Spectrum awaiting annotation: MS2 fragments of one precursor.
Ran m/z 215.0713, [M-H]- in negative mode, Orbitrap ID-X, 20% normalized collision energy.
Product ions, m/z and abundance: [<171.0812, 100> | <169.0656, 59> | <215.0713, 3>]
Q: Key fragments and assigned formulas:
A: 171.0812 C12H11O-; 169.0656 C12H9O-
Q: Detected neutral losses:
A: CO2 (carbon dioxide) to 171.0812; CH2O2 (formic acid (or H2O + CO)) to 169.0656
Q: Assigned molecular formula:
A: C13H12O3
Q: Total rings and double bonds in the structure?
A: 8
Q: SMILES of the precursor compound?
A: CC(O)(C(=O)O)c1cccc2ccccc12
